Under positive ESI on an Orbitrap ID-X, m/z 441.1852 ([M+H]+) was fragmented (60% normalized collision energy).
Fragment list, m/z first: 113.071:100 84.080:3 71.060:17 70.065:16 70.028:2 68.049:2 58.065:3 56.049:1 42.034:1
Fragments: 113.071 C5H9N2O+; 71.060 C3H7N2+; 70.065 C4H8N+
Diagnostic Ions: 84.080 = tetrahydropyridinium (piperidine type)
Formula: C24H26ClFN4O
Class: Organoheterocyclic compounds > Pyrroles > Substituted pyrroles
Smiles: O=C1NCCN1CCN1CCC(c2cn(-c3ccc(F)cc3)c3ccc(Cl)cc23)CC1
Name: Sertindole
